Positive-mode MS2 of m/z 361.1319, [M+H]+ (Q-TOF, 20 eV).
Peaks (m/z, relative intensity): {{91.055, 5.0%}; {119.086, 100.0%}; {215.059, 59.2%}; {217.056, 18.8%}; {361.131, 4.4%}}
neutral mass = 360.1241
precursor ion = C19H22ClN2O3+
fragments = 215.059 C9H12ClN2O2+; 119.086 C9H11+
formula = C19H21ClN2O3
rdbe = 10
groups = amide, benzene ring, piperazine, furan, aryl chloride
smiles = CC(C)(C(=O)N1CCN(C(=O)c2ccc(Cl)o2)CC1)c1ccccc1
name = 1-[4-(5-chlorofuran-2-carbonyl)piperazin-1-yl]-2-methyl-2-phenylpropan-1-one
